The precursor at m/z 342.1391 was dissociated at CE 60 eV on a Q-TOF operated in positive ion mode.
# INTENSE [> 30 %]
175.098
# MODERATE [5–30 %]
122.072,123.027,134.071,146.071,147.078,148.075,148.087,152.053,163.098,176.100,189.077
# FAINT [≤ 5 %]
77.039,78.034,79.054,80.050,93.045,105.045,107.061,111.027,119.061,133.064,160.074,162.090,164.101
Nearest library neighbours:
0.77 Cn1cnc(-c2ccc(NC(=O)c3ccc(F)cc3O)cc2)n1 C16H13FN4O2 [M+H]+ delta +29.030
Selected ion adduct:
[M+H]+
State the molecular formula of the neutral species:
C17H19N5OS
Note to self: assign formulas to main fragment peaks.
175.098 C9H11N4+, 163.098 C8H11N4+, 152.053 C8H10NS+, 148.087 C8H10N3+, 146.071 C8H8N3+
Deduced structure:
Cc1nn(C)c2ncc(NC(=O)CN3CCc4sccc4C3)cc12
